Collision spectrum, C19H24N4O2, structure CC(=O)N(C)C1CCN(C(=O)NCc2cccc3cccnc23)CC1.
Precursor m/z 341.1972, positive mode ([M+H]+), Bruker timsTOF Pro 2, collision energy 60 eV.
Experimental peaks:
BEGIN PEAKS
84.081 ; intensité 4 <C5H10N+>
115.055 ; intensité 7
116.052 ; intensité 4
141.058 ; intensité 6 <C10H7N+>
142.066 ; intensité 100 <C10H8N+>
END PEAKS
Ion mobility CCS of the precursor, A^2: 174.9
